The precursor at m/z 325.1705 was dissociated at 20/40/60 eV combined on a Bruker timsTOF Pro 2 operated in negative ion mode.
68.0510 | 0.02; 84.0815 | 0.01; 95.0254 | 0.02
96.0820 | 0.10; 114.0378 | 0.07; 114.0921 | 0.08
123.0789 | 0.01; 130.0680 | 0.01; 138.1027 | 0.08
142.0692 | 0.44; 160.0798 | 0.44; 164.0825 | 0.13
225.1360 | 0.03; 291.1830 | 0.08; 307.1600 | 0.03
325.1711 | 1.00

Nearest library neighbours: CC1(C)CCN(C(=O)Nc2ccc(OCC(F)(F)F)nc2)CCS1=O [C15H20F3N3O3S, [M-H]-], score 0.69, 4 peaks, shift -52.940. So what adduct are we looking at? [M-H]-. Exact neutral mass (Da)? 326.1776. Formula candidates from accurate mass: C15H26N4O2S (+0.4 ppm), C14H28ClFN2O3 (+1.6 ppm), C10H21F3N8O (-3.9 ppm), C17H27ClN2O2 (+5.1 ppm), C12H25ClF2N6 (-6.0 ppm); 29 CHNOPSFCl formulas within 10 ppm. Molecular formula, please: C15H26N4O2S. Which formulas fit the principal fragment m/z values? 291.1830 C15H23N4O2-; 164.0825 C8H10N3O-; 160.0798 C7H14NOS-; 142.0692 C7H12NS-; 138.1027 C7H12N3-; 114.0921 C6H12NO-; 114.0378 C5H8NS-; 96.0820 C6H10N-. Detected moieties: alcohol; urea; thioether; pyrazole. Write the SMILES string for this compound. CC(C)c1nn(C)cc1NC(=O)N(CCO)C1CCSCC1. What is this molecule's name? 1-(2-hydroxyethyl)-3-[1-methyl-3-(propan-2-yl)-1H-pyrazol-4-yl]-1-(thian-4-yl)urea.
